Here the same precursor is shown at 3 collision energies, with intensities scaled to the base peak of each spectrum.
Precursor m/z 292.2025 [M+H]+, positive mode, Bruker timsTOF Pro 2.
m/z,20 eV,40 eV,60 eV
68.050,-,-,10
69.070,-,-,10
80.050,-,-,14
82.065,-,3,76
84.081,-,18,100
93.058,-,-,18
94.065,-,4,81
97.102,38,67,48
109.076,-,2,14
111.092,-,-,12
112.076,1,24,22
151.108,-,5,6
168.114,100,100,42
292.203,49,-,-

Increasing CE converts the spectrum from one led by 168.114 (C8H14N3O+) to one led by 84.081 (C5H10N+).
Fragment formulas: 168.114 C8H14N3O+; 112.076 C6H10NO+; 111.092 C6H11N2+; 109.076 C6H9N2+; 97.102 C7H13+; 94.065 C6H8N+; 93.058 C6H7N+; 84.081 C5H10N+. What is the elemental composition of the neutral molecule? C16H25N3O2. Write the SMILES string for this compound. Cc1noc(C2CCN(C(=O)C3CCCC(C)C3)CC2)n1. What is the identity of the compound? 4-(3-methyl-1,2,4-oxadiazol-5-yl)-1-(3-methylcyclohexanecarbonyl)piperidine.
